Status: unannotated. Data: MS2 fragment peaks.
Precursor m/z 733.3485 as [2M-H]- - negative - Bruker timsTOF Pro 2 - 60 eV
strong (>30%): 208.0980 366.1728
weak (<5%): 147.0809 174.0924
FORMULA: C22H25NO4
SMILES: COc1cccc(C(C)(CC(=O)O)NC(=O)C2CCCc3ccccc32)c1
